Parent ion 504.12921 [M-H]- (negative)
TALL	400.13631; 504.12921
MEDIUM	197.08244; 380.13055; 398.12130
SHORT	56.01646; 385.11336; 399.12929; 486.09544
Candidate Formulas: C19H24ClF3N7O2P (-1.0 ppm), C16H33ClF4N3O2PS2 (-2.3 ppm), C26H21F2N5O2S (-3.8 ppm); 217 CHNOPSFCl formulas within 5 ppm
Formula: C26H21F2N5O2S
Fragments: 400.13631 C23H16F2N5-; 380.13055 C23H15FN5-
Class: Organoheterocyclic compounds > Benzimidazoles > Phenylbenzimidazoles
Smiles: Cn1cc(-c2ccc3c(c2)ncn3-c2cc(NS(=O)(=O)C3CC3)cc(-c3ccc(F)cc3F)c2)cn1
Instrument: Orbitrap ID-X
Collision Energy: merged NCE 20/60
